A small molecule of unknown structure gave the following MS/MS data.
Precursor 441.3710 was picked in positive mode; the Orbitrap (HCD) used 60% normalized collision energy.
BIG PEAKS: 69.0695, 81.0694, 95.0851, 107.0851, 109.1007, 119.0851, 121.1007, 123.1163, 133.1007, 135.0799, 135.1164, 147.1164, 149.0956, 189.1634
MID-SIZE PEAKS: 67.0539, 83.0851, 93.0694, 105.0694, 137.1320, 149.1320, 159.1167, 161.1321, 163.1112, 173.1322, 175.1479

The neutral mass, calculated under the [M+H]+ assumption, is 441.3710 - 1.0073 = 440.3637 Da.
Note: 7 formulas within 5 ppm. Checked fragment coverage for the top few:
C23H45FN6O -0.4 ppm, 96%
C28H47F3 +1.7 ppm, 81%
C26H44N6 +2.2 ppm, 84%
C30H48O2 -3.9 ppm, 100%
Going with C30H48O2 here - most fragments fit it, -3.9 ppm off, RDBE 7.
With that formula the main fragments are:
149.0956 C10H13O+, loss of C20H36O
135.1164 C10H15+, loss of C20H34O2
121.1007 C9H13+, loss of C21H36O2
109.1007 C8H13+, loss of C22H36O2
107.0851 C8H11+, loss of C22H38O2
95.0851 C7H11+, loss of C23H38O2
81.0694 C6H9+, loss of C24H40O2
Fragment-to-structure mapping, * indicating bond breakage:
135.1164 *CC1(C)CCC(C)C(C)C1*
121.1007 *C1C(C)C(C)CCC1(*)C
81.0694 *CCC(C)C(*)C
The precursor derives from neoilexonol (C30H48O2), SMILES CC1CCC2(C)CCC3(C)C(=CC(=O)C4C5(C)CCC(O)C(C)(C)C5CCC43C)C2C1C.
Biosynthetic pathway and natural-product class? Terpenoids / Triterpenoids
Which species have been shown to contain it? Ilex goshiensis, Ilex buergeri
